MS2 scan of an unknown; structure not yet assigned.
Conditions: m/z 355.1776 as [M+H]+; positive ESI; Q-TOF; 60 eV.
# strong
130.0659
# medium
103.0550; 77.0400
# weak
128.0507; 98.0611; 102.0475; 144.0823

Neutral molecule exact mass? 354.1692
What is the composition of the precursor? C19H23N4O3+
Fragment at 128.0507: C9H6N+
The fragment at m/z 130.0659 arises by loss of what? C10H15N3O3
Q: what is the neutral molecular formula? C19H22N4O3
rdbe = 11
Structural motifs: amide; benzene ring; indole; morpholine
Inferred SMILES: CC(C)c1nnc(C2COCCN2C(=O)Cn2ccc3ccccc32)o1
